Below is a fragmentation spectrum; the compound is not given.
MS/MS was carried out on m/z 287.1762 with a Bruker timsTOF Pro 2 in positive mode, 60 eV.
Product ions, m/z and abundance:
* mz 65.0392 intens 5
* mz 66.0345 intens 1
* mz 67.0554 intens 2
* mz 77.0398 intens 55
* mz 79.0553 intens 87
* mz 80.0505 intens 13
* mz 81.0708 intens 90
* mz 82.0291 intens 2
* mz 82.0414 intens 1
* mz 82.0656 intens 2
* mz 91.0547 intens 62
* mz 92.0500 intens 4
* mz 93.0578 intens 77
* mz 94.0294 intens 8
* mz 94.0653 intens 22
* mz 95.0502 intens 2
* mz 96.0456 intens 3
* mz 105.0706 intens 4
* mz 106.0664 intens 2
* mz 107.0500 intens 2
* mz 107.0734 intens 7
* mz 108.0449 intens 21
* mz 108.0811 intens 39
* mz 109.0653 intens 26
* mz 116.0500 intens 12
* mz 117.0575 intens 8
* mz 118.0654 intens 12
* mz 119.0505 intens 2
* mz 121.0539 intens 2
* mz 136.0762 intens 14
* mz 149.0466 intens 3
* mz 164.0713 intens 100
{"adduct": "[M+H]+", "formula": "C17H22N2O2", "smiles": "CCc1nc(O)c(C(=O)N2CC=CC23CCCC3)cc1C"}
